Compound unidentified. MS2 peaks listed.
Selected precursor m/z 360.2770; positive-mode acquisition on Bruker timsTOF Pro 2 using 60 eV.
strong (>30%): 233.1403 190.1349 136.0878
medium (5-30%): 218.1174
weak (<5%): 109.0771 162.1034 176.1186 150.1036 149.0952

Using [M+H]+, the arithmetic 360.2770 - 1.0073 gives 359.2697 Da for M.
9 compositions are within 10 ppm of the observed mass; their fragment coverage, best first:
C20H33N5O +3.4 ppm, 100%
C19H38ClN3O -1.7 ppm, 55%
C20H41NS2 +4.7 ppm, 55%
m/z 190.1349 unexplained by C20H41NS2; explained by C20H33N5O as C11H16N3+.
Fragments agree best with C20H33N5O, which has 7 rings plus double bonds and a +3.4 ppm error.
Here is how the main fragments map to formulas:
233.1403 C12H17N4O+, loss of C8H17N
218.1174 C11H14N4O+, loss of C9H20N
190.1349 C11H16N3+, loss of C9H18N2O
136.0878 C7H10N3+, loss of C13H24N2O
109.0771 C6H9N2+, loss of C14H25N3O
Proposed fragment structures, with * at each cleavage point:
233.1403 *C(=O)NC1CCN(c2cc(CC)ncn2)CC1
218.1174 *Cc1cc(N2CCC(NC(*)=O)CC2)ncn1
190.1349 *C1CCN(c2cc(CC)ncn2)CC1
109.0771 *c1cc(CC)ncn1
This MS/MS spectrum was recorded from CCc1cc(N2CCC(NC(=O)N3CCCCCC3CC)CC2)ncn1, which has the formula C20H33N5O.
